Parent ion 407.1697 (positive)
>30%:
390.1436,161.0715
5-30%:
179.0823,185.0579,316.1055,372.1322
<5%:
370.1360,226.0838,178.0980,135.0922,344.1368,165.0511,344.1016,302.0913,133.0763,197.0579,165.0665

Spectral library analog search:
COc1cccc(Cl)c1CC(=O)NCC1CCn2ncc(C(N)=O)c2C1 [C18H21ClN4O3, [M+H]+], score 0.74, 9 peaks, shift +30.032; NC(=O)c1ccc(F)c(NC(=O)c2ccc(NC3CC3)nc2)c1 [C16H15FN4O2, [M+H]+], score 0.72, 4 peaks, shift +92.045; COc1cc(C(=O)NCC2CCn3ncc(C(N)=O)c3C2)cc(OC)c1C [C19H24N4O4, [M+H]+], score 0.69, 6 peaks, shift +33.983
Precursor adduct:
[M+H]+
Formulas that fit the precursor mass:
C20H21F3N4O2 (+1.9 ppm), C22H30O3S2 (-3.0 ppm), C12H20F2N10O4 (-3.2 ppm), C11H31N6O4PS2 (+9.5 ppm); 145 CHNOPSFCl formulas within 10 ppm
Based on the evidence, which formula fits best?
C20H21F3N4O2
Assigned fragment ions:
390.1436 C20H19F3N3O2+, 316.1055 C17H13F3N3+, 185.0579 C10H8F3+
Equivalents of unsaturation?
11
Propose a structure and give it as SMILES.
NC(=O)c1cnn2c1CC(CNC(=O)C1(c3cccc(C(F)(F)F)c3)CC1)CC2
Instrument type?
Bruker timsTOF Pro 2
Collision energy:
40 eV
CCS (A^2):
193.6
